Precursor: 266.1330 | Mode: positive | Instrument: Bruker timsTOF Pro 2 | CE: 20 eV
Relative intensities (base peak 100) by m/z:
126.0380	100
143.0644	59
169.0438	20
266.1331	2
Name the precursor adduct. [M+H]+. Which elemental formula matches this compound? C13H19N3OS. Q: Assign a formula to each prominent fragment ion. 169.0438 C7H9N2OS+; 143.0644 C6H11N2S+; 126.0380 C6H8NS+. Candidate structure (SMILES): C#CC(NC(=O)NCc1csc(CC)n1)C(C)C.
